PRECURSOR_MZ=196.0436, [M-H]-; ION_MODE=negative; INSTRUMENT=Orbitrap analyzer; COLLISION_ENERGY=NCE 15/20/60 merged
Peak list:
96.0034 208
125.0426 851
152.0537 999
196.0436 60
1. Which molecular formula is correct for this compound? C9H11NO2S
2. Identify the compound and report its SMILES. OC(=O)c1scnc1C1CCCC1
3. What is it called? 4-cyclopentyl-1,3-thiazole-5-carboxylic acid
